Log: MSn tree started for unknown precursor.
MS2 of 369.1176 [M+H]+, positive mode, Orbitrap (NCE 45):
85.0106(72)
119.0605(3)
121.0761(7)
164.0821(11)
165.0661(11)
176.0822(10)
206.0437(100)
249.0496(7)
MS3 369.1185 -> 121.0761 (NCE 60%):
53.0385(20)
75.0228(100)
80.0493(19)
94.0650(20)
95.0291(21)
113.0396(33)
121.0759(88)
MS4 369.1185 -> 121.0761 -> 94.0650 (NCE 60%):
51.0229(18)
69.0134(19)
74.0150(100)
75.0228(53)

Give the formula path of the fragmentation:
C19H18FN4OS+ -(C12H9FN2OS)-> C7H9N2+ -(CHN)-> C6H8N+
FORMULA: C19H17FN4OS
SMILES: O=C(NCCc1csc(-c2ccc(F)cc2)n1)c1cc2c(nn1)CCC2
